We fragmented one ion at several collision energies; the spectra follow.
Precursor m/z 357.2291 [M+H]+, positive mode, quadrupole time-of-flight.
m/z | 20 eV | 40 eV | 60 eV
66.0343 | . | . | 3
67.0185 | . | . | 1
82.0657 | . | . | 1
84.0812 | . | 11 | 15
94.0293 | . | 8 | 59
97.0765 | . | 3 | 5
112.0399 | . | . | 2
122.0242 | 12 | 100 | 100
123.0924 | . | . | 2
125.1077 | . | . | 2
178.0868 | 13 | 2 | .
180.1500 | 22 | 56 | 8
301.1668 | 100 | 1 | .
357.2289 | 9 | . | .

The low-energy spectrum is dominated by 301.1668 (C16H21N4O2+), the high-energy spectrum by 122.0242 (C6H4NO2+).
formula	C20H28N4O2
smiles	CCn1cc(C2CCN(C(=O)c3cccnc3OCC(C)C)CC2)cn1
name	3-[4-(1-ethyl-1H-pyrazol-4-yl)piperidine-1-carbonyl]-2-(2-methylpropoxy)pyridine
